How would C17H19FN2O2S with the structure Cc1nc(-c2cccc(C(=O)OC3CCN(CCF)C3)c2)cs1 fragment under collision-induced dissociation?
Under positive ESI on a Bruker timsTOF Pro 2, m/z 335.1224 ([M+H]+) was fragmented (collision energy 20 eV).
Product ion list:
up to 5%: 131.0861 [C10H11+]; 204.0290; 96.0811 [C6H10N+]
5 to 30%: 315.1159 [C17H19N2O2S+]
over 30%: 116.0875 [C6H11FN+]; 335.1228 [C17H20FN2O2S+]; 202.0329
CCS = 185.3
